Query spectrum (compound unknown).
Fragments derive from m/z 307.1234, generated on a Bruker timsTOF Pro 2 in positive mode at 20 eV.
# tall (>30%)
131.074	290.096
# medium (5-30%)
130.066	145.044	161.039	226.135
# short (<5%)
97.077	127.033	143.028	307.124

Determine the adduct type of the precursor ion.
[M+H]+
Give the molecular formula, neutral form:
C14H18N4O2S
Any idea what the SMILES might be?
Cc1nc(S(=O)(=O)NC2Cc3ccccc3C2N)cn1C
